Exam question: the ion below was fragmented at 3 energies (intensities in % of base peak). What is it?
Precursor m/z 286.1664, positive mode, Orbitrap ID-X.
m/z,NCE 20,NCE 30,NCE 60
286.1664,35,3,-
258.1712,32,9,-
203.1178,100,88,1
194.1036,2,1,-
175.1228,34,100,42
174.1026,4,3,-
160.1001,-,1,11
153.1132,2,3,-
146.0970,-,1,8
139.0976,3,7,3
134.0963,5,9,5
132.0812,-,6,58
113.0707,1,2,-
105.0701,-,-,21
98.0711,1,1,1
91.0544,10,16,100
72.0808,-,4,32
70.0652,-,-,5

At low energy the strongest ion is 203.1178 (C12H15N2O+), but at high energy 91.0544 (C7H7+) outgrows it.
Adduct: [M+H]+
Fragments: 258.1712 C14H20N5+; 203.1178 C12H15N2O+; 175.1228 C11H15N2+; 160.1001 C10H12N2+; 132.0812 C9H10N+; 105.0701 C8H9+; 91.0544 C7H7+; 72.0808 C4H10N+
Formula: C15H19N5O
Smiles: Cn1ncnc1CN1CCN(Cc2ccccc2)C(=O)C1
